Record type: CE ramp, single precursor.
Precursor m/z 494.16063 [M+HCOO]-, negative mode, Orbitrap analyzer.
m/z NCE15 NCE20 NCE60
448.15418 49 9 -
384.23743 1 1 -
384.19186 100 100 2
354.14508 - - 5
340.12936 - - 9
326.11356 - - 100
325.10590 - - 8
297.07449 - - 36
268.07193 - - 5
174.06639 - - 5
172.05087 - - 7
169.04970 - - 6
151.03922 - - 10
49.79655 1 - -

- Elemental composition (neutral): C21H27N3O6S
- SMILES: c1(NC(=O)c2cc(OCC)c(OCC)c(OCC)c2)ccc2c(c1)N(C)S(=O)(=O)N2C
